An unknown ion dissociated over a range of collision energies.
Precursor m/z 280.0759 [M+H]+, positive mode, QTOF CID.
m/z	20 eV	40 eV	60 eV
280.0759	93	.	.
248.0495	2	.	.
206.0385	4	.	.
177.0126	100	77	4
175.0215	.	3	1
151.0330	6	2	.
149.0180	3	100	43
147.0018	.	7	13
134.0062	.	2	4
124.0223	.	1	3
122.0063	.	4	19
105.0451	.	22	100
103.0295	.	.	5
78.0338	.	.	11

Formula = C12H13N3O3S
Smiles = COC(=O)CCNC(=O)c1sc2ncccc2c1N
